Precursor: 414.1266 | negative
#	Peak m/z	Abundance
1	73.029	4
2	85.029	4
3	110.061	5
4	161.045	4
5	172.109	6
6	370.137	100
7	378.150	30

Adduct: [M+Cl]-
Candidate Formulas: C16H27F2N3OS2 (+2.2 ppm), C15H23F2N3O6 (+4.5 ppm), C16H22FN7OS (-4.9 ppm), C12H28Cl2FN5O3 (+4.9 ppm), C14H25N3O9 (-5.0 ppm); 43 CHNOPSFCl formulas within 5 ppm
Formula: C14H25N3O9
Fragments: 378.150 C14H24N3O9-, 172.109 C7H14N3O2-, 110.061 C6H8NO-
Class: Carbohydrates and carbohydrate conjugates
Smiles: CC1OC(OC2C(O)C(O)C(O)C(O)C2O)C(N)CC1N=C(N)C(=O)O
Name: Kasuminl
Instrument: Orbitrap ID-X, MSn scans merged into one pseudo-MS2
Collision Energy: merged NCE 15/20/40/60
